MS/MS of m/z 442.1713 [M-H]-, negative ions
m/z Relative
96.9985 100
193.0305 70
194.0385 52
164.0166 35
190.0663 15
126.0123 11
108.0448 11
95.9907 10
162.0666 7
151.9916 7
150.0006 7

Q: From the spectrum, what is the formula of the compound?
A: C22H26FN5O2S
Q: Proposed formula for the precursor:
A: C22H25FN5O2S-
Q: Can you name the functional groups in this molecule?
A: amide, aniline nitrogen, thioether, benzene ring, piperazine, aryl fluoride
Q: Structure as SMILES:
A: O=C(Nc1ccc(SCCCC(=O)N2CCN(c3ccccc3F)CC2)nn1)C1CC1
Q: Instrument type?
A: Orbitrap ID-X
Q: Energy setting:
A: NCE 60%
